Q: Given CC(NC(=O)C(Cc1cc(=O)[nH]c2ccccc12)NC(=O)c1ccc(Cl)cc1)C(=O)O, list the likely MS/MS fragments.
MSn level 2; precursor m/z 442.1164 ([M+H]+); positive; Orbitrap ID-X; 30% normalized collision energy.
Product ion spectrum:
minor: 140.0260, 160.0755, 187.0865, 213.1021, 241.0968, 258.1231 | moderate: 170.0599, 309.0786 | major: 138.9944, 198.0547, 287.1024, 325.0733, 353.0680
